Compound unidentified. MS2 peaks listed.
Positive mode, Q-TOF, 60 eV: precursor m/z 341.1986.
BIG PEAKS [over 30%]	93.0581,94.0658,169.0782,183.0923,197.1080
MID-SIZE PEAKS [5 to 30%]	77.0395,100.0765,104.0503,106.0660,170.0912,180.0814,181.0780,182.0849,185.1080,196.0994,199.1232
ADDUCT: [M+H]+
FRAGMENTS: 183.0923 C12H11N2+; 169.0782 C11H9N2+; 94.0658 C6H8N+
FORMULA: C19H24N4O2
SMILES: CC1OCCN(Cc2ccc(N(C)c3ccccc3)nc2)C1C(N)=O
